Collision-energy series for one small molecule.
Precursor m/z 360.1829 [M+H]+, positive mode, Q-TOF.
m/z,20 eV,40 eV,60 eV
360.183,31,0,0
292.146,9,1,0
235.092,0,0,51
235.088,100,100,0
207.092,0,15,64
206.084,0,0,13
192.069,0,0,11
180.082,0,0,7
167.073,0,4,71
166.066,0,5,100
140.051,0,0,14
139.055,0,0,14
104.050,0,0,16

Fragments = 235.088 C15H11N2O+; 207.092 C14H11N2+; 206.084 C14H10N2+; 192.069 C13H8N2+
Formula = C21H21N5O
Smiles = Cc1nc2cc(C(=O)NCCCn3cccn3)ccc2n1-c1ccccc1
